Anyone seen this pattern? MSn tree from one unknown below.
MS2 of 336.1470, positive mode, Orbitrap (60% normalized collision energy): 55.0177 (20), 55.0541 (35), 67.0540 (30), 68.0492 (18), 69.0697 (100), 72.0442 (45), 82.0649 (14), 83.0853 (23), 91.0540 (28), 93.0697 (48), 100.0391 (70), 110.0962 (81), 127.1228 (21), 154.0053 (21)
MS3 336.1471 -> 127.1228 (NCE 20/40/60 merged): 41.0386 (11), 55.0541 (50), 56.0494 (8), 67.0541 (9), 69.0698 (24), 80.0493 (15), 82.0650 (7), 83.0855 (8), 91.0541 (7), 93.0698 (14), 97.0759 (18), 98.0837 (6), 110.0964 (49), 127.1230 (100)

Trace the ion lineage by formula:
C17H23ClN3O2+ -(C10H8ClNO2)-> C7H15N2+
Adduct: [M+H]+
Formula: C17H22ClN3O2
Smiles: CCC1CCCC1=NNC(=O)CCC(=O)Nc1ccccc1Cl
